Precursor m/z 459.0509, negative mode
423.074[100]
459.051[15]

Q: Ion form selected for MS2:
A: [M+Cl]-
Q: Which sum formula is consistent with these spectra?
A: C18H15F3N4O3S
Q: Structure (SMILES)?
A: Cc1nn(-c2cccc(C(F)(F)F)c2)c2sc(C(=O)NCC3CNC(=O)O3)cc12
Q: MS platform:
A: Orbitrap ID-X
Q: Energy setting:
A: NCE 15%
